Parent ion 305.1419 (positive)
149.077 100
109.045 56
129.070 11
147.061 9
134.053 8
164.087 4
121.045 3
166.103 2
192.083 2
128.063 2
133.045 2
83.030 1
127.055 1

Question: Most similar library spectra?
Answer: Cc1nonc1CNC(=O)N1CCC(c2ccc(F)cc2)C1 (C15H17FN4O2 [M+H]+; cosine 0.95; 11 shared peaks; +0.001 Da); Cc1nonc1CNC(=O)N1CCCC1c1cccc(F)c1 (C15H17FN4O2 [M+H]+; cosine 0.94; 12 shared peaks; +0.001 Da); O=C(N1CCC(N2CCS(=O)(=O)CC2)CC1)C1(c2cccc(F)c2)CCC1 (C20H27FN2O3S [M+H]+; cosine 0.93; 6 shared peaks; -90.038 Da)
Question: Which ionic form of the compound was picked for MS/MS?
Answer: [M+H]+
Question: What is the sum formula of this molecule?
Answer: C15H17FN4O2
Question: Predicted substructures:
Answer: urea, benzene ring, pyrrolidine, aryl fluoride
Question: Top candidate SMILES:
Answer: Cc1nonc1CNC(=O)N1CCC(c2cccc(F)c2)C1
Question: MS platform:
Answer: Bruker timsTOF Pro 2
Question: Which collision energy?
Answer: 40 eV
Question: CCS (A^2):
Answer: 173.3
